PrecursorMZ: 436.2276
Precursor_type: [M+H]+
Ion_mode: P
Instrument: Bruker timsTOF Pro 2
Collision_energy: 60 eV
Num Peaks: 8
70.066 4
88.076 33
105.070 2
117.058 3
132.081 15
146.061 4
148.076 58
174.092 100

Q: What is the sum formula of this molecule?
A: C22H33N3O4S
Q: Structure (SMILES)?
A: C1CCCCC1(CNS(=O)(=O)c1ccc2c(c1)CCCN2C(C)=O)N1CCOCC1
